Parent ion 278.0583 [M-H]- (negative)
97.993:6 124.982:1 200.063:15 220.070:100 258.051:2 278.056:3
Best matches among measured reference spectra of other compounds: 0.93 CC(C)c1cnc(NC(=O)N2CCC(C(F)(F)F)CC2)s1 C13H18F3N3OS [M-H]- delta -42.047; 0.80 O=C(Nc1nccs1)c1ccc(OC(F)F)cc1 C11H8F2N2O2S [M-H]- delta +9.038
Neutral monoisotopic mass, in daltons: 279.0653
Candidate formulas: C10H12F3N3OS (+0.9 ppm), C6H16Cl2FN5O2 (-3.3 ppm), C9H11F2N3O5 (-3.9 ppm), C11H13F3NO2P (+7.1 ppm); 38 CHNOPSFCl formulas within 10 ppm
Predicted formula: C10H12F3N3OS
Fragment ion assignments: 97.993 C3H2N2S-
Suggested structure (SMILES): O=C(Nc1nccs1)N1CCC(C(F)(F)F)CC1
So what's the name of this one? N-(1,3-thiazol-2-yl)-4-(trifluoromethyl)piperidine-1-carboxamide
Instrument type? Bruker timsTOF Pro 2
CE: 40 eV
Collision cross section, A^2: 168.2
